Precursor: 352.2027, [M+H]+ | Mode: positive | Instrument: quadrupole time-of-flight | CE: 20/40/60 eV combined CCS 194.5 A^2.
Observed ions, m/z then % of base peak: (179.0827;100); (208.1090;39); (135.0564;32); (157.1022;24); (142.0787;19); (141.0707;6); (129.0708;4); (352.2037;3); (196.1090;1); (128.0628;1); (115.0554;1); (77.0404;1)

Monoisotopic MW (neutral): 351.1947. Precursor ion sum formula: C21H26N3O2+. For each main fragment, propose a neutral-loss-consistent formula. 208.1090 C10H14N3O2+, 179.0827 C9H11N2O2+, 135.0564 C7H7N2O+. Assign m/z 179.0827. C9H11N2O2+. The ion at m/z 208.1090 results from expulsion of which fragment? C11H12. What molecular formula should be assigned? C21H25N3O2. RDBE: 11. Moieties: amide; benzene ring; pyrazole. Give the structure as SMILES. n1[nH]c2c(c1C(=O)N1CC=C(c3cccc(C)c3)CC1)CC(C)OC2C.
